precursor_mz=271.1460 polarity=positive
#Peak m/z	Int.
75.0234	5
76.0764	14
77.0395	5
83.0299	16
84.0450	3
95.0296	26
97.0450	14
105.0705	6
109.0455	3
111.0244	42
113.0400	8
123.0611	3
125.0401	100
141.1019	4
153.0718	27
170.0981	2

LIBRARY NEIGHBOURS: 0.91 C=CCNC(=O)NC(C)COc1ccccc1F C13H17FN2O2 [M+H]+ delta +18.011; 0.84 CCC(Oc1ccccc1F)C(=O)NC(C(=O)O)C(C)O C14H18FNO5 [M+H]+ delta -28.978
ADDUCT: [M+H]+
NEUTRAL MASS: 270.1380
FORMULA: C13H19FN2O3
SMILES: CC(O)CNC(=O)NC(C)COc1ccc(F)cc1
INSTRUMENT: Bruker timsTOF Pro 2
COLLISION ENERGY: 40 eV
CCS: 162.5
